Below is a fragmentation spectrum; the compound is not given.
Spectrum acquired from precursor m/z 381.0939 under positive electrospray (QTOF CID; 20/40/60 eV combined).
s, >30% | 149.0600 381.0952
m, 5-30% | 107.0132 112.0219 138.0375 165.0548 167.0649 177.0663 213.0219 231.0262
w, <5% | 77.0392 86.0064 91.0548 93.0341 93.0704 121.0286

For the [M+H]+ case the neutral comes to 381.0939 - 1.0073 = 380.0866 Da.
Even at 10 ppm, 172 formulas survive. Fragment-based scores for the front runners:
C15H14F2N6O2S -0.2 ppm, 100%
C17H20N2O4S2 +0.5 ppm, 100%
C10H15ClF2N10S +2.0 ppm, 100%
Parsimony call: C17H20N2O4S2 (+0.5 ppm, RDBE 9) beats C15H14F2N6O2S, which covers the fragments equally but needs more heteroatom kinds.
Identify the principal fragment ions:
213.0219 C9H9O4S+, loss of C8H12N2S
167.0649 C8H11N2S+, loss of C9H10O4S
149.0600 C9H9O2+, loss of C8H12N2O2S2
138.0375 C7H8NS+, loss of C10H13NO4S
112.0219 C5H6NS+, loss of C12H15NO4S
107.0132 C6H3O2+, loss of C11H18N2O2S2
91.0548 C7H7+, loss of C10H14N2O4S2
77.0392 C6H5+, loss of C11H16N2O4S2; phenyl
Candidate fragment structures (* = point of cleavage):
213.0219 *S(=O)(=O)c1ccc2c(c1)OCCCO2
167.0649 *N1CCCC(c2nccs2)C1
149.0600 *c1ccc2c(c1)OCCCO2
The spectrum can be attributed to 1-(3,4-dihydro-2H-1,5-benzodioxepine-7-sulfonyl)-3-(1,3-thiazol-2-yl)piperidine, C17H20N2O4S2, O=S(=O)(c1ccc2c(c1)OCCCO2)N1CCCC(c2nccs2)C1.
